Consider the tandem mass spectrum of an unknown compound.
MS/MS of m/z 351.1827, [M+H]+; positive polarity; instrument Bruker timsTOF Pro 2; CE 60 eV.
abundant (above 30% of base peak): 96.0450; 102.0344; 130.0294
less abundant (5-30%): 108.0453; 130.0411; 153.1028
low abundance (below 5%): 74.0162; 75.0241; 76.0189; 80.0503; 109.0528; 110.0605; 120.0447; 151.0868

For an [M+H]+ ion, the uncharged species has mass 351.1827 - 1.0073 = 350.1754 Da.
formula_candidates=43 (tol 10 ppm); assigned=C20H22N4O2; error=+3.3 ppm; rdbe=12
The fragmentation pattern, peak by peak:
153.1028 C8H13N2O+, loss of C12H10N2O
151.0868 C8H11N2O+, loss of C12H12N2O
130.0294 C8H4NO+, loss of C12H19N3O
120.0447 C7H6NO+, loss of C13H17N3O
108.0453 C6H6NO+, loss of C14H17N3O
102.0344 C7H4N+, loss of C13H19N3O2
96.0450 C5H6NO+, loss of C15H17N3O
76.0189 C5H2N+, loss of C15H21N3O2
75.0241 C6H3+, loss of C14H20N4O2
Substructure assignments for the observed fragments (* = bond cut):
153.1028 *Oc1ccnc(CN(C)C)c1
151.0868 *Oc1ccnc(CN(C)C)c1
130.0294 *C(=O)c1cccc(C#N)c1
108.0453 *Cc1cc(O*)ccn1
It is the C20H22N4O2 compound drawn as CN(C)Cc1cc(OC2CCN(C(=O)c3cccc(C#N)c3)C2)ccn1.
